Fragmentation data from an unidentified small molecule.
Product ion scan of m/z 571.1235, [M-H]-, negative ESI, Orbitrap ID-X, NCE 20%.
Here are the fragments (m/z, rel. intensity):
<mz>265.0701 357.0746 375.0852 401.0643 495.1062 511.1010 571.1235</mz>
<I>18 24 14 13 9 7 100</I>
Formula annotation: C31H24O11
Molecule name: Xanthoquinodin A1
Structure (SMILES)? COC(=O)C12Oc3cc4c(c(O)c3C(O)=C1C(=O)CCC2O)C1C=CC2(C4)C(=O)c3cc(C)cc(O)c3C(O)=C2C1=O
